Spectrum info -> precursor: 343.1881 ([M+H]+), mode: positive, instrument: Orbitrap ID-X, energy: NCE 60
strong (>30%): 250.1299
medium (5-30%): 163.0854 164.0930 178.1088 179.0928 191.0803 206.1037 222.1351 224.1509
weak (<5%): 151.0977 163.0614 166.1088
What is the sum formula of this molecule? C17H22N6O2. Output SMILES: CN(C)c1nc(N2CCOCC2)ncc1NC(=O)Nc1ccccc1.
